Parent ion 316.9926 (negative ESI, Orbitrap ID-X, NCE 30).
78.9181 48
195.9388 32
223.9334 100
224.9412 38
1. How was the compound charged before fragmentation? [M-H]-
2. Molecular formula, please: C14H11BrN2O2
3. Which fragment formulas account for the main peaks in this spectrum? 224.9412 C8H4BrNO2-; 223.9334 C8H3BrNO2-; 78.9181 Br-
4. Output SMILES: O=C1Nc2ccc(Br)cc2C1(O)Cc1ccccn1
